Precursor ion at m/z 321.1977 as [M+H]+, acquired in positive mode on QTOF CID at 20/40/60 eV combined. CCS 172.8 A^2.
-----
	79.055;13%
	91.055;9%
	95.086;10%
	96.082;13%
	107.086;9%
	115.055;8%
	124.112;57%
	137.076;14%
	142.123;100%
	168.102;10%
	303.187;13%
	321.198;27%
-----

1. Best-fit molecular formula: C18H25FN2O2
2. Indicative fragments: 91.055 = benzyl/tropylium
3. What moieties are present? alcohol; urea; benzene ring; piperidine; aryl fluoride
4. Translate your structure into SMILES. Cc1ccc(F)c(CCNC(=O)N2CCC(O)CC23CCC3)c1
5. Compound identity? N-[2-(2-fluoro-5-methylphenyl)ethyl]-8-hydroxy-5-azaspiro[3.5]nonane-5-carboxamide
